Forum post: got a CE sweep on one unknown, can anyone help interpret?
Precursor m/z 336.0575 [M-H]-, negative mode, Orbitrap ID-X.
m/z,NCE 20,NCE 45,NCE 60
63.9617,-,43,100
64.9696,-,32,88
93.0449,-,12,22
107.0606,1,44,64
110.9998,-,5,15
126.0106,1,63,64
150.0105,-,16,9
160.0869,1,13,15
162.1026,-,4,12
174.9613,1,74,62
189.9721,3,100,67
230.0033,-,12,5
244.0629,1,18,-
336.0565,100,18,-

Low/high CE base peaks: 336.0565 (C15H15ClN3O2S-) / 63.9617 (O2S-).
Fragments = 189.9721 C6H5ClNO2S-, 162.1026 C9H12N3-, 160.0869 C9H10N3-, 110.9998 C6H4Cl-, 107.0606 C6H7N2-, 93.0449 C5H5N2-, 64.9696 HO2S-, 63.9617 O2S-
Formula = C15H16ClN3O2S
Smiles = O=S(=O)(NC1CCN(c2ccccn2)C1)c1cccc(Cl)c1
